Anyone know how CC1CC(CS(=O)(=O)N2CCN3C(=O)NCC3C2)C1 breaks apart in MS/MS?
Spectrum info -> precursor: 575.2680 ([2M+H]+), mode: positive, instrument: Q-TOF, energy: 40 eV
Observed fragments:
SHORT: [140.084 189.068 [C7H13N2O2S+]]
MEDIUM: [142.098 [C6H12N3O+]]
TALL: [288.138 [C12H22N3O3S+]]
